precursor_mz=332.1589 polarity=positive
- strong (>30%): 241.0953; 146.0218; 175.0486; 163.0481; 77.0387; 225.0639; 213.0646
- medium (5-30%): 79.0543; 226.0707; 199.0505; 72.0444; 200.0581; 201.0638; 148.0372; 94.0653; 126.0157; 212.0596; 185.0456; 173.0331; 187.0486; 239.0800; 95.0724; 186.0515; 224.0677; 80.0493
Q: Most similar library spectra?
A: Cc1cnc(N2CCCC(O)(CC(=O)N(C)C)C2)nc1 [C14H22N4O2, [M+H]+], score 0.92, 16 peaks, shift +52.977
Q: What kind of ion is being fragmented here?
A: [M+H]+
Q: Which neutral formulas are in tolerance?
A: C15H20F3N3O2 (+2.6 ppm), C12H27ClFN3O2S (+5.9 ppm), C13H19F6N3 (+10.0 ppm); 45 CHNOPSFCl formulas within 10 ppm
Q: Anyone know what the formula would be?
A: C15H20F3N3O2
Q: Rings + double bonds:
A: 6
Q: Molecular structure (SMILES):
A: CN(C)C(=O)CC1(O)CCCN(c2ccc(C(F)(F)F)cn2)C1
Q: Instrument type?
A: Bruker timsTOF Pro 2
Q: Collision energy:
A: 60 eV
Q: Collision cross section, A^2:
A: 170.4
